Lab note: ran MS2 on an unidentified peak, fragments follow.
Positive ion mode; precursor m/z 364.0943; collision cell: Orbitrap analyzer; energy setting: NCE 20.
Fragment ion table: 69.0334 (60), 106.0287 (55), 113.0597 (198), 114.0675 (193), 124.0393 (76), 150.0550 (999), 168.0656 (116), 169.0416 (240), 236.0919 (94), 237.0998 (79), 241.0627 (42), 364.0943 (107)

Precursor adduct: [M+H]+. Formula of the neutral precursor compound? C18H18ClNO5. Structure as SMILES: CC(C)(Oc1ccc(Cl)cc1)C(=O)OCCOC(=O)c1cccnc1. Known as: Etofibrate.
